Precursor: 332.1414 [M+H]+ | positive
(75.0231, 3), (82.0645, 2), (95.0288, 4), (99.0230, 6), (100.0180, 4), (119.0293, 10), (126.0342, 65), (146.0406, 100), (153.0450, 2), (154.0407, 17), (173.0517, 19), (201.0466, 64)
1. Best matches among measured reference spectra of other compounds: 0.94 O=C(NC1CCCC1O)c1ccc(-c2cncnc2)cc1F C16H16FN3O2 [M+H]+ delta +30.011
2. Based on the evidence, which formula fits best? C17H18FN3O3
3. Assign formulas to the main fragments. 201.0466 C11H6FN2O+; 173.0517 C10H6FN2+; 146.0406 C9H5FN+; 95.0288 C6H4F+
4. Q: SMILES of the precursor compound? COC1CC(CO)N(C(=O)c2ccc(-c3cncnc3)cc2F)C1
5. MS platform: Bruker timsTOF Pro 2
6. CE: 60 eV
7. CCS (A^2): 179.3
